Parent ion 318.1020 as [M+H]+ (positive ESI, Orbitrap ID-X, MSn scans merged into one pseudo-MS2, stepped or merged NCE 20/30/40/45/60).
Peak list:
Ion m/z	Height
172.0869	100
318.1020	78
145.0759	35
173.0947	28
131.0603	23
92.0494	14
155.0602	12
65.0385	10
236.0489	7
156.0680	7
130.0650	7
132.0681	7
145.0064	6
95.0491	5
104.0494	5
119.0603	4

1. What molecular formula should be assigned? C14H15N5O2S
2. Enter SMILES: c1(-n2nc(C)cc2NS(=O)(=O)c2cnn(C)c2)ccccc1
